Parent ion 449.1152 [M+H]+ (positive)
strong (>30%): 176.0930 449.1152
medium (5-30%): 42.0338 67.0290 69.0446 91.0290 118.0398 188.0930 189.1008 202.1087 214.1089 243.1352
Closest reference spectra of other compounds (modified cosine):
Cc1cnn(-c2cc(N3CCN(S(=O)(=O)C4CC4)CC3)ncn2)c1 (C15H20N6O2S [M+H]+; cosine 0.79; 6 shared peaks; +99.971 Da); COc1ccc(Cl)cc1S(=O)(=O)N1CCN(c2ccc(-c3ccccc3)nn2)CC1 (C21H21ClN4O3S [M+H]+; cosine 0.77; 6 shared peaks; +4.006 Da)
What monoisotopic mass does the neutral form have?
448.1084
Which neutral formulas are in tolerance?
C19H21ClN6O3S (-1.1 ppm), C19H19Cl2FN8 (-3.2 ppm), C33H14F2 (+3.5 ppm), C20H23ClF2O7 (-4.7 ppm), C23H18FN4O3P (-4.8 ppm); 169 CHNOPSFCl formulas within 5 ppm
Best-fit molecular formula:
C19H21ClN6O3S
What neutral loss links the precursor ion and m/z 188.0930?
C10H12ClNO3S
Tentative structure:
N1(c2cc(-n3cccn3)nc(C)n2)CCN(S(=O)(=O)c2ccc(OC)c(Cl)c2)CC1
MS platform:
Orbitrap ID-X, MSn scans merged into one pseudo-MS2
CE:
merged NCE 20/40/45/60
